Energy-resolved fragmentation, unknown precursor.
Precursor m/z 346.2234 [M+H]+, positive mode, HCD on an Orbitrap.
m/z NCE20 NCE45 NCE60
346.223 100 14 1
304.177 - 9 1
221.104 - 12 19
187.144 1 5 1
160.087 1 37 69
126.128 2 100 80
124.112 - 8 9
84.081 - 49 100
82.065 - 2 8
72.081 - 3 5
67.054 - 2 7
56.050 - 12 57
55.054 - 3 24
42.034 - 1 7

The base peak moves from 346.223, C18H28N5O2+, at the lowest energy to 84.081, C5H10N+, at the highest.
Q: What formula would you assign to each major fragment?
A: 221.104 C10H13N4O2+, 160.087 C9H10N3+, 126.128 C8H16N+, 84.081 C5H10N+, 56.050 C3H6N+, 55.054 C4H7+
Q: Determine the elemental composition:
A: C18H27N5O2
Q: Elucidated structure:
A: Cc1cc(N2CC3OC(=O)N(C4CCN(C(C)C)CC4)C3C2)ncn1
